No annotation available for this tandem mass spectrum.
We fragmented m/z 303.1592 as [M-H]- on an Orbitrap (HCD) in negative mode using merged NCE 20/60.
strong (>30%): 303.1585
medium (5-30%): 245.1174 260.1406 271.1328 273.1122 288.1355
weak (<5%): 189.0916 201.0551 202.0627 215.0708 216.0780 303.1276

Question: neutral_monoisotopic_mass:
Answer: 304.1675
Question: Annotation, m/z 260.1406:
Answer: C16H20O3-
Question: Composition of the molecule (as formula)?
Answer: C18H24O4
Question: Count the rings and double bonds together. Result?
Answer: 7
Question: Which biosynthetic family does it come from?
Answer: Terpenoids / Diterpenoids / Podocarpane diterpenoids
Question: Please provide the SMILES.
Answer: C1CC(O)C(C)(C)C2CC(=O)c3cc(OC)c(O)cc3C12C
Question: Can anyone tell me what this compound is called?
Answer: 2,6-dihydroxy-7-methoxy-1,1,4a-trimethyl-3,4,10,10a-tetrahydro-2H-phenanthren-9-one
